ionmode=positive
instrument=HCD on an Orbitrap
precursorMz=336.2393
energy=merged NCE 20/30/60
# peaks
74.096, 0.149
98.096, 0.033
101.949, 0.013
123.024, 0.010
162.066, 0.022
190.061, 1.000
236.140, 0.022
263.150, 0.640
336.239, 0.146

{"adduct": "[M+H]+", "neutral_losses": "C4H11N (diethylamine) to 263.150", "formula": "C17H29N5O2", "smiles": "CCN(CC)C(=O)Nc1cc(NC(=O)N(CC)CC)c(C)nc1C"}
